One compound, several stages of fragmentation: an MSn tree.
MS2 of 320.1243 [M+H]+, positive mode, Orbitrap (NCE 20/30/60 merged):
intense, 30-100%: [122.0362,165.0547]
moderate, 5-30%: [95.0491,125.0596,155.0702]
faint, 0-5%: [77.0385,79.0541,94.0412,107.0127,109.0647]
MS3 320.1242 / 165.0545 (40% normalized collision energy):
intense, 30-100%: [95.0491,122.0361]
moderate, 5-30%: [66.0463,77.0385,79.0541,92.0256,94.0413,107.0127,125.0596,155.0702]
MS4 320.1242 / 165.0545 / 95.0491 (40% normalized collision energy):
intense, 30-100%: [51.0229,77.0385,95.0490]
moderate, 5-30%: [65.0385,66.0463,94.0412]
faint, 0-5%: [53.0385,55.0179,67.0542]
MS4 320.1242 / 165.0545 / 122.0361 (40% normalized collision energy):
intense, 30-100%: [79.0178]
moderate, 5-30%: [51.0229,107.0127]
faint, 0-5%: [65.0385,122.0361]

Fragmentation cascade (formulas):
C15H18N3O5+, minus C6H9N3O2 gives C9H9O3+, minus C3H2O2 gives C6H7O+
C15H18N3O5+, minus C6H9N3O2 gives C9H9O3+, minus C2H3O gives C7H6O2+
Q: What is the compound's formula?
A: C15H17N3O5
Q: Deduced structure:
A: COc1cc(OC)cc(C(=O)N2CCC3(C2)NC(=O)NC3=O)c1
